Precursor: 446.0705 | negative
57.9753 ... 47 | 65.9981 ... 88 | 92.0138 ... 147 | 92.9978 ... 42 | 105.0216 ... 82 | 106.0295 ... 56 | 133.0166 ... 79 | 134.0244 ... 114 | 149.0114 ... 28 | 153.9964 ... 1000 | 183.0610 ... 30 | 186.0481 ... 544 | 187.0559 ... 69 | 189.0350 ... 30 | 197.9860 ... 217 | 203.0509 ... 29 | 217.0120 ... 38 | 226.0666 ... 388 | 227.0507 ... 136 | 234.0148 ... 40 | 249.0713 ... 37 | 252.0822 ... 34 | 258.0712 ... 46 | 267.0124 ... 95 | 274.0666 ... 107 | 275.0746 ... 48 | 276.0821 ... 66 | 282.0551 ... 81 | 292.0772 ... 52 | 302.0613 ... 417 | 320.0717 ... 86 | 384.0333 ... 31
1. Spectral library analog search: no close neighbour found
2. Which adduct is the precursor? [M-H]-
3. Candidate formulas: C22H19F2NO3S2 (+0.7 ppm), C17H17N7O4S2 (-1.3 ppm), C21H18FNO7S (-2.3 ppm), C12H26ClF3N3O3PS2 (-3.6 ppm); 154 CHNOPSFCl formulas within 5 ppm
4. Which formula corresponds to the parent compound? C21H18FNO7S
5. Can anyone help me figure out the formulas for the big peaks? 384.0333 C19H11FNO5S-; 197.9860 C7H4NO4S-; 186.0481 C12H7FO-; 153.9964 C6H4NO2S-; 134.0244 C7H4NO2-; 133.0166 C7H3NO2-; 106.0295 C6H4NO-; 105.0216 C6H3NO-
6. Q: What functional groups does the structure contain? ester; phenol; alcohol; aniline nitrogen; sulfonamide; benzene ring; aryl fluoride
7. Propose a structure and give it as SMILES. O=C(OCCO)c1ccc(NS(=O)(=O)c2cccc(-c3cc(F)ccc3O)c2)cc1O
8. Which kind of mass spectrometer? Orbitrap ID-X
9. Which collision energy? NCE 60%
